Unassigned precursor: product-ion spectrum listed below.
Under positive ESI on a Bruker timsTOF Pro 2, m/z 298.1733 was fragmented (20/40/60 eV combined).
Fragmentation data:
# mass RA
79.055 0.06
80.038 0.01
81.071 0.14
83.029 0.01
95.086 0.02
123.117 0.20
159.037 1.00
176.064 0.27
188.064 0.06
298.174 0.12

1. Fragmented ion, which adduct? [M+H-H2O]+
2. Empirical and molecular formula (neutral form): C15H23F2N3O2
3. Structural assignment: Cn1nc(C(=O)NCC2(O)CCC(C)(C)CC2)cc1C(F)F
